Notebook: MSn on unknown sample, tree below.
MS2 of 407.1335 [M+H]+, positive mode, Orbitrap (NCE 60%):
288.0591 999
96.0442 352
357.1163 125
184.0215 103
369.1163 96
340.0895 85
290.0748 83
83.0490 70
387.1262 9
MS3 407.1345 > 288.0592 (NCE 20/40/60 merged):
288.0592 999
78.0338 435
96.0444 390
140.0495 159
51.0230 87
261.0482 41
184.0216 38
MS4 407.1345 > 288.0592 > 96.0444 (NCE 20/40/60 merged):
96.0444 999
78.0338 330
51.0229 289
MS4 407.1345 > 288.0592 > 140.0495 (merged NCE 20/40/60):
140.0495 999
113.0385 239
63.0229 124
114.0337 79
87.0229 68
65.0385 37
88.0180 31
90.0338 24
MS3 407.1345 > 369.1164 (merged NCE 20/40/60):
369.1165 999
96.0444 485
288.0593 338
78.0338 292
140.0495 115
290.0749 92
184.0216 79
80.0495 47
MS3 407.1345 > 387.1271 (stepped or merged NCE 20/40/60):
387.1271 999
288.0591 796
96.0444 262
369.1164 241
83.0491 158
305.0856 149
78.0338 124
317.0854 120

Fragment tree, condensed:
C22H20FN4OS+ -(C5H10FNO)-> C17H10N3S+
C22H20FN4OS+ -(FH3O)-> C22H17N4S+
C22H20FN4OS+ -(FH)-> C22H19N4OS+
FORMULA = C22H19FN4OS
SMILES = OCC1(F)CCN(c2nc(-c3ccccn3)nc3scc(-c4ccccc4)c23)C1
